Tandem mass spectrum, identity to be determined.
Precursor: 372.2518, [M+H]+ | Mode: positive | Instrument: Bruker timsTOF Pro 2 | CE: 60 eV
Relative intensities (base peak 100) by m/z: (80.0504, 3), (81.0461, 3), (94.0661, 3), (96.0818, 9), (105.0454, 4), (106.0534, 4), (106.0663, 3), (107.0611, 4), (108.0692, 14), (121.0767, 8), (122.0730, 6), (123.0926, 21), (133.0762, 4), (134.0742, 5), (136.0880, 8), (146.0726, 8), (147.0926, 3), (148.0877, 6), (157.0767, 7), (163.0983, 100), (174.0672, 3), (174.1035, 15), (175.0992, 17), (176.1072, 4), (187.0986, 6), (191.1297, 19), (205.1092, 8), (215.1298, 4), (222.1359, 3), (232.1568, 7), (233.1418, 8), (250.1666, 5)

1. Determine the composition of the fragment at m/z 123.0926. C7H11N2+
2. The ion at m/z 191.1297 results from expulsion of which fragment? C9H15N3O
3. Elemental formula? C19H29N7O
4. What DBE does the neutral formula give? 9
5. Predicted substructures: amide; secondary amine; pyrrolidine; imidazole; pyrimidine
6. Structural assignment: CNC(=O)c1nc(C)c(C)c(N2CCC(NCc3nc(C(C)C)c[nH]3)C2)n1
